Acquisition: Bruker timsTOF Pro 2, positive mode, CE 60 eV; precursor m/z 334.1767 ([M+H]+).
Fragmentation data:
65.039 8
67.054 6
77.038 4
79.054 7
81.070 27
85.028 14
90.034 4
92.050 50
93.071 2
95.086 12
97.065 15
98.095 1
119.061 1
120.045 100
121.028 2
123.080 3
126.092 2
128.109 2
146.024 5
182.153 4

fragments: 120.045 C7H6NO+; 97.065 C6H9O+; 95.086 C7H11+; 92.050 C6H6N+; 85.028 C4H5O2+; 81.070 C6H9+; 79.054 C6H7+; 65.039 C5H5+
formula: C17H23N3O4
rdbe: 8
smiles: NC(=O)CNC(=O)c1ccc(NC(=O)CCC2CCCCO2)cc1
